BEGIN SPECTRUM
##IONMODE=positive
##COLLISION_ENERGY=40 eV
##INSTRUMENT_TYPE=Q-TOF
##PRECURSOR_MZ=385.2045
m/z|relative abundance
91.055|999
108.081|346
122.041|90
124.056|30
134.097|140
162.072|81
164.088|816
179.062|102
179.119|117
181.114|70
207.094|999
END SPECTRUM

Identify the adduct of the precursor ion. [M+H]+. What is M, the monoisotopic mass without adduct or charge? 384.1962. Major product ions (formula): 207.094 C11H12FN2O+; 179.062 C9H8FN2O+; 164.088 C10H11FN+; 122.041 C7H5FN+; 91.055 C7H7+. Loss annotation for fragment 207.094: C10H14N2O. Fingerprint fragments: 91.055 = benzyl/tropylium. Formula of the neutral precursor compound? C21H25FN4O2. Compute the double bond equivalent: 11. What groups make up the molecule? amide, aniline nitrogen, urea, benzene ring, pyrrolidine, aryl fluoride. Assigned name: N-benzyl-2-({[1-(2-fluorophenyl)pyrrolidin-3-yl]carbamoyl}amino)propanamide. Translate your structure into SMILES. CC(NC(=O)NC1CCN(c2ccccc2F)C1)C(=O)NCc1ccccc1.
